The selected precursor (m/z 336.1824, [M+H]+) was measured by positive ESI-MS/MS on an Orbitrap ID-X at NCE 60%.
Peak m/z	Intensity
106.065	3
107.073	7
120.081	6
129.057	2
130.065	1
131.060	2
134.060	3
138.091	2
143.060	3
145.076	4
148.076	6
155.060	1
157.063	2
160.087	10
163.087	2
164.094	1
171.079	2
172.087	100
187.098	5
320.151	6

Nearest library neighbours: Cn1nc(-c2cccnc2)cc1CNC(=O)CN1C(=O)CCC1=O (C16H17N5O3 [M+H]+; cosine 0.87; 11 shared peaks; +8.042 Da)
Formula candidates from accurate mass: C19H21N5O (+1.5 ppm), C11H22F5N5O (+2.0 ppm), C15H26FNO6 (+2.1 ppm); 14 CHNOPSFCl formulas within 5 ppm
So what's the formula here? C19H21N5O
Label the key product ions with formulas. 320.151 C18H18N5O+; 187.098 C10H11N4+; 172.087 C10H10N3+; 160.087 C9H10N3+; 148.076 C9H10NO+; 145.076 C9H9N2+; 120.081 C8H10N+; 107.073 C7H9N+
Deduced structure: CN(C)c1cccc(C(=O)NCc2cc(-c3cccnc3)nn2C)c1
